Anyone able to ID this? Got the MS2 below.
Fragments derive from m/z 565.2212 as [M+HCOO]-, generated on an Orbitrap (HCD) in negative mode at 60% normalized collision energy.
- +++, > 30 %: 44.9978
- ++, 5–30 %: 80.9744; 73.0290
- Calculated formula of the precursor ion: C29H38ClO9-
- Give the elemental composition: C28H37ClO7
- Rings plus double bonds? 10
- Likely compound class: Steroids and steroid derivatives / Pregnane steroids
- Title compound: Beclomethasone dipropionate
- Structure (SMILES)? C(OC(=O)CC)C(=O)C1(OC(=O)CC)C(C)CC2C3CCC4=CC(=O)C=CC4(C)C3(Cl)C(O)CC21C
